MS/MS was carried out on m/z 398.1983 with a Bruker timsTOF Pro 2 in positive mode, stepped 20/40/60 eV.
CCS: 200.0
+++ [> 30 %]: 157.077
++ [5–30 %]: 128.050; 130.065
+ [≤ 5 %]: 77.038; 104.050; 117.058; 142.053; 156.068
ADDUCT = [M+H]+
FORMULA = C24H23N5O
RDBE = 16
SMILES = CN(Cc1cnn(-c2ccccc2)c1)C(=O)c1cc(C2CC2)nn1-c1ccccc1
